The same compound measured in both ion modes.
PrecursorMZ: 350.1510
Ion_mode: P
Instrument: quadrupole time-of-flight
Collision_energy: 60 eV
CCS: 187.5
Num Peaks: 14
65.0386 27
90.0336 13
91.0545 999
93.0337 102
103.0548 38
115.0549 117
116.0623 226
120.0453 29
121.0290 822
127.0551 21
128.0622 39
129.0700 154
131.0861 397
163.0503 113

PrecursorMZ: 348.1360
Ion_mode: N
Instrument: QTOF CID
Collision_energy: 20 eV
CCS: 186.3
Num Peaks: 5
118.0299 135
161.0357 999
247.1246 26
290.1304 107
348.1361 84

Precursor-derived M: 349.1437 from 350.1510 as [M+H]+, 349.1433 from 348.1360 as [M-H]-.
formula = C20H19N3O3
fragments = from the [M+H]+ precursor, 131.0861 C10H11+, 129.0700 C10H9+, 116.0623 C9H8+, 115.0549 C9H7+, 91.0545 C7H7+
name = N-[cyclopropyl(phenyl)methyl]-2-[4-(1,3,4-oxadiazol-2-yl)phenoxy]acetamide
smiles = c1(C(NC(=O)COc2ccc(-c3nnco3)cc2)C2CC2)ccccc1
